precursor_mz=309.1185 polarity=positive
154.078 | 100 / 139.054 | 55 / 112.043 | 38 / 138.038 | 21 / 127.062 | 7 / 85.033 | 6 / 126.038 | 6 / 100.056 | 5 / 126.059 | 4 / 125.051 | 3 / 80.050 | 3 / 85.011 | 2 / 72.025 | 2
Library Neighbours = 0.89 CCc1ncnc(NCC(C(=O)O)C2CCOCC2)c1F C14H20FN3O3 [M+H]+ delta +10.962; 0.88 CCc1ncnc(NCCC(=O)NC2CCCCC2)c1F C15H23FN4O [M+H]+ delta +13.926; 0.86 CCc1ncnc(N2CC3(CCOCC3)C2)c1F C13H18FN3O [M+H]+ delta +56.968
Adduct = [M+H]+
Candidate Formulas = C14H23ClFO2P (+1.3 ppm), C12H20O9 (+1.6 ppm), C14H17FN4OS (+1.7 ppm), C14H20N4S2 (-5.6 ppm); 42 CHNOPSFCl formulas within 10 ppm
Formula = C14H17FN4OS
Fragments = 154.078 C7H9FN3+; 138.038 C7H8NS+; 112.043 C5H5FN2+
Smiles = CCc1ncnc(NCCc2nc3c(s2)COCC3)c1F
Instrument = Bruker timsTOF Pro 2
Collision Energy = 60 eV
Ccs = 174.8
